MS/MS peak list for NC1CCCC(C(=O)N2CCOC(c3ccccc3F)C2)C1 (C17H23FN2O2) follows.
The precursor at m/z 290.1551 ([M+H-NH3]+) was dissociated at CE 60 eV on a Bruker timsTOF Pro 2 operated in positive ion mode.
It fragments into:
  81.0699[1.000] <C6H9+>
  79.0545[0.807] <C6H7+>
  77.0387[0.218] <C6H5+>
  109.0447[0.210] <C7H6F+>
  103.0547[0.084] <C8H7+>
  136.0564[0.081] <C8H7FN+>
  91.0544[0.079] <C7H7+>
  118.0654[0.065] <C8H8N+>
  137.0646[0.063] <C8H8FN+>
  101.0387[0.052] <C8H5+>
  164.0877[0.049] <C10H11FN+>
  70.0284[0.046] <C3H4NO+>
  138.0726[0.038] <C8H9FN+>
  182.0970[0.038] <C13H12N+>
  123.0613[0.038] <C8H8F+>
  135.0482[0.034] <C8H6FN+>
